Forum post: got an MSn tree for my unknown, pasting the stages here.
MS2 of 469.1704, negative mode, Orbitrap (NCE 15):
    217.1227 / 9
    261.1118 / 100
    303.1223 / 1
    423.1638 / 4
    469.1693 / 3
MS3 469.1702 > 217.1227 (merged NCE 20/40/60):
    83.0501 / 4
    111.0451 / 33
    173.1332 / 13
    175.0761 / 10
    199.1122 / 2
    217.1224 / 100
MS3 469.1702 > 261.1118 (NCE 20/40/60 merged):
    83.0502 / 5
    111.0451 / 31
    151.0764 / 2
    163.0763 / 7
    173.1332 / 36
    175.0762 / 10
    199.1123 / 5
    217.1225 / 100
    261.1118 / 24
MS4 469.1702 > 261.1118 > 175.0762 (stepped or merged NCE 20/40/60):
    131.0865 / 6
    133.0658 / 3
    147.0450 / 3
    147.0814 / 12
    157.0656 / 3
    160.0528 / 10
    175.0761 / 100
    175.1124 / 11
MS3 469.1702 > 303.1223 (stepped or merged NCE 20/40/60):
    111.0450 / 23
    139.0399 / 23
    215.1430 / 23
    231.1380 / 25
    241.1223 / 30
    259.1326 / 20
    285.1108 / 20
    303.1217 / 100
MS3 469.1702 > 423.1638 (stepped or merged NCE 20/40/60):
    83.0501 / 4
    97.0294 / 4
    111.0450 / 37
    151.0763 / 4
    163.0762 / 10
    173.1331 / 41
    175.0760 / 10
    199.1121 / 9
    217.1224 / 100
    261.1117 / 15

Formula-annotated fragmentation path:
C22H29O11- -(C8H12O9)-> C14H17O2-
C22H29O11- -(C7H12O7)-> C15H17O4-
C22H29O11- -(C5H10O6)-> C17H19O5-
C22H29O11- -(CH2O2)-> C21H27O9-
{"adduct": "[M+HCOO]-", "formula": "C21H28O9", "np_class": "Terpenoids; Sesquiterpenoids", "smiles": "C=C1C(=O)OC2C=C(C)CCC=C(C(=O)OC3OC(CO)C(O)C(O)C3O)CCC12", "name": "Ainsliaside B"}
